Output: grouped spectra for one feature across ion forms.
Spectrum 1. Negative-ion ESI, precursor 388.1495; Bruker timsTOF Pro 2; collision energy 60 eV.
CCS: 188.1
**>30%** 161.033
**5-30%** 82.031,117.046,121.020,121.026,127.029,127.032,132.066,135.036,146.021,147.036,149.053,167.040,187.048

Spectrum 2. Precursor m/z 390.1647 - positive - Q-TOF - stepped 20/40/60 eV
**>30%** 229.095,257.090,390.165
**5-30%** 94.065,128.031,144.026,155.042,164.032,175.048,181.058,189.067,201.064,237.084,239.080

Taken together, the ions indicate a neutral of 389.1568 from 388.1495 as [M-H]-; 389.1574 from 390.1647 as [M+H]+.
formula	C17H22F3N3O4
fragments	from the [M+H]+ precursor, 257.090 C12H12F3N2O+, 237.084 C12H11F2N2O+, 229.095 C11H12F3N2+, 201.064 C9H8F3N2+, 175.048 C7H6F3N2+
smiles	COCCN(CC(=O)O)C(=O)C1CCCN(c2ncccc2C(F)(F)F)C1
name	2-[N-(2-methoxyethyl)-1-{1-[3-(trifluoromethyl)pyridin-2-yl]piperidin-3-yl}formamido]acetic acid
